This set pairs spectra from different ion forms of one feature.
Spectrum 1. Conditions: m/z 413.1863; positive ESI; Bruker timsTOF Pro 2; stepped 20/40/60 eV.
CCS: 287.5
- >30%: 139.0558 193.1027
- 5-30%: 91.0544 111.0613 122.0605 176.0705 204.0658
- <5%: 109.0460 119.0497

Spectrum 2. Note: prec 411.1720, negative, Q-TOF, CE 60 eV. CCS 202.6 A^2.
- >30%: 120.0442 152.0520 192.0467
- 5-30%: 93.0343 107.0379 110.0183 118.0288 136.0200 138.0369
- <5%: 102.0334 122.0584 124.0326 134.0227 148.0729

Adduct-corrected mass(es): 412.1790 from 413.1863 as [M+H]+, 412.1793 from 411.1720 as [M-H]-.
Formula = C23H25FN2O4
Fragments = from the [M+H]+ precursor, 204.0658 C11H10NO3+; 193.1027 C12H14FO+; 176.0705 C10H10NO2+; 139.0558 C8H8FO+; 91.0544 C7H7+
Smiles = Fc1cc(C(C)NC(=O)CN2C(=O)CCOc3ccccc32)ccc1OCC1CC1
